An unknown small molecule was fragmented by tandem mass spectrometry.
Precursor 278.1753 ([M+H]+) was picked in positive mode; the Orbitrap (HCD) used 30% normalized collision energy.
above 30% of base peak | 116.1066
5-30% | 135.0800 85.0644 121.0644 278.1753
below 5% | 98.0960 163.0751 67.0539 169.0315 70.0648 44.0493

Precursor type [M+H]+; M(neutral) = 278.1753 - 1.0073 = 277.1680 Da.
Candidates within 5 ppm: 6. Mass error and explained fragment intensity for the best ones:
C16H23NO3 +0.8 ppm, 99%
C9H23N7OS -1.6 ppm, 78%
C13H24FNO4 -3.3 ppm, 78%
C11H24ClN5O +3.9 ppm, 81%
Best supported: C16H23NO3, mass error +0.8 ppm, RDBE 6.
How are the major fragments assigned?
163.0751 C10H11O2+, loss of C6H13NO
135.0800 C9H11O+, loss of C7H13NO2
121.0644 C8H9O+, loss of C8H15NO2
116.1066 C6H14NO+, loss of C10H10O2
98.0960 C6H12N+, loss of C10H12O3
85.0644 C5H9O+, loss of C11H15NO2
Note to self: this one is c1ccc(OC)cc1CCC(=O)N(C)CC1CCCO1, C16H23NO3.
